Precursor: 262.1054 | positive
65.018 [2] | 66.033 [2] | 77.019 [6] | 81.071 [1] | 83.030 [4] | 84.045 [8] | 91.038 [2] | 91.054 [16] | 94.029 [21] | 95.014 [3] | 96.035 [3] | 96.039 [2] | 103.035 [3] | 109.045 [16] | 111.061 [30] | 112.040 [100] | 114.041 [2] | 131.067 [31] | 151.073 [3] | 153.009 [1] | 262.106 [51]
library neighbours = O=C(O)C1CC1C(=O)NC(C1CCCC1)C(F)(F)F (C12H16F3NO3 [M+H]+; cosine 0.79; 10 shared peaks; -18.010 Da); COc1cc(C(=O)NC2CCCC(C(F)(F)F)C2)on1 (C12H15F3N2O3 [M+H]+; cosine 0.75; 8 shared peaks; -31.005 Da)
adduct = [M+H-H2O]+
neutral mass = 279.1082
formula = C12H16F3NO3
smiles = C1CC(NC(=O)C2CC2C(=O)O)CC(C(F)(F)F)C1
name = 2-{[3-(trifluoromethyl)cyclohexyl]carbamoyl}cyclopropane-1-carboxylic acid
instrument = Bruker timsTOF Pro 2
collision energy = 20/40/60 eV combined
ccs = 155.3
